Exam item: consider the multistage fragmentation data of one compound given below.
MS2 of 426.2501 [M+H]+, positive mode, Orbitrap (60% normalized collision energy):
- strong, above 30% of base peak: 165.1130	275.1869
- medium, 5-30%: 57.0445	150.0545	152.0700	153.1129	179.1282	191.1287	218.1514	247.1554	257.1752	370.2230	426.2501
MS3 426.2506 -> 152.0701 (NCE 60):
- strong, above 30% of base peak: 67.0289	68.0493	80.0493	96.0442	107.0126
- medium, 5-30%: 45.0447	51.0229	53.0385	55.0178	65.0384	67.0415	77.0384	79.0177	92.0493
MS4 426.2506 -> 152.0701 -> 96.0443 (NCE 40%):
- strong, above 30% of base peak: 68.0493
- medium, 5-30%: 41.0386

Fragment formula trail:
C23H32N5O3+ -(C15H22N4O)-> C8H10NO2+ -(C3H4O)-> C5H6NO+
Formula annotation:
C23H31N5O3
Propose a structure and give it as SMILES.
C1CN(c2cc(NCCC)ncn2)CCC1CCC(=O)Nc1ccc2c(c1)OCCO2
